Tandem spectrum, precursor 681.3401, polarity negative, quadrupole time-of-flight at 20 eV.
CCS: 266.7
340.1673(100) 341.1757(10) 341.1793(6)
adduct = [2M-H]-
formula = C19H23N3O3
precursor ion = C38H45N6O6-
fragments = 340.1673 C19H22N3O3-
